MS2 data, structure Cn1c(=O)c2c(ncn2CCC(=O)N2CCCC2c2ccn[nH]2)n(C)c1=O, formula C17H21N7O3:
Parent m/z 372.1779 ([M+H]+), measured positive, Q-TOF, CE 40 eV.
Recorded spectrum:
SMALL [0-5%]: 109.077	119.061	124.051	150.067	207.088
MEDIUM [5-30%]: 81.046	94.066	123.056	138.103	174.103	192.114	207.051
LARGE [30-100%]: 121.077	178.062	181.073	193.073	235.083
